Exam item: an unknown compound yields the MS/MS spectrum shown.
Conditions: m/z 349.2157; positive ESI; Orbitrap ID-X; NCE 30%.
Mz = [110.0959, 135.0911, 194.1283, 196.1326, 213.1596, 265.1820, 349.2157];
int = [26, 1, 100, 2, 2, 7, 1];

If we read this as [M+H]+, the neutral should be 349.2157 - 1.0073 = 348.2084 Da.
Considering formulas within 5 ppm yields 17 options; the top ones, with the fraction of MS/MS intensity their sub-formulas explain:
C14H26F2N6O2 -0.3 ppm, 95%
C15H30FN4O2P -1.8 ppm, 95%
C17H25FN6O +3.0 ppm, 99%
C17H28N6S -3.4 ppm, 92%
On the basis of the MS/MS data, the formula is C17H25FN6O (+3.0 ppm; 8 rings and double bonds).
The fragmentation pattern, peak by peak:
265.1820 C14H22FN4+, loss of C3H4N2O
194.1283 C10H16N3O+, loss of C7H10FN3
110.0959 C7H12N+, loss of C10H14FN5O
These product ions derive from CCc1ncnc(N(C)CC2CCN(Cc3noc(C)n3)CC2)c1F, molecular formula C17H25FN6O.
